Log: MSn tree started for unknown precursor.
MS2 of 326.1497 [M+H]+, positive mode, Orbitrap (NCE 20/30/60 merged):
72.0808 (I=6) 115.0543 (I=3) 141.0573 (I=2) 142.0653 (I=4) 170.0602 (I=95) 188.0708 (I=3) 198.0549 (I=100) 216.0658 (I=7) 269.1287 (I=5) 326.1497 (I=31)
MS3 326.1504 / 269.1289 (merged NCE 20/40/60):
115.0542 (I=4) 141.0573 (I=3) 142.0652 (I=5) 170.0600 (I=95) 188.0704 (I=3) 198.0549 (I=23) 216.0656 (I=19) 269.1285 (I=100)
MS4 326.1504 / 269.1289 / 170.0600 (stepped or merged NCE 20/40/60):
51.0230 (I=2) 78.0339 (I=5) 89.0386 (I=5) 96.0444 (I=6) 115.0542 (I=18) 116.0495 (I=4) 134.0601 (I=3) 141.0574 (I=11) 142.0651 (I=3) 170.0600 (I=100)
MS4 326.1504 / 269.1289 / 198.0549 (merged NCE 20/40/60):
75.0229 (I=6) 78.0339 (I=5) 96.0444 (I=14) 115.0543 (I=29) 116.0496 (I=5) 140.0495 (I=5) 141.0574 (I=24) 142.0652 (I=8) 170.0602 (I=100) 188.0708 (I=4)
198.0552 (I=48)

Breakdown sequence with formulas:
C18H20N3O3+, minus C2H3NO gives C16H17N2O2+, minus C5H9NO gives C11H8NO+
C18H20N3O3+, minus C2H3NO gives C16H17N2O2+, minus C4H9N gives C12H8NO2+
- Give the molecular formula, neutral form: C18H19N3O3
- Any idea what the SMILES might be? CC1CN(C(=O)c2cccc(Oc3ccccn3)c2)CC(=O)N1C
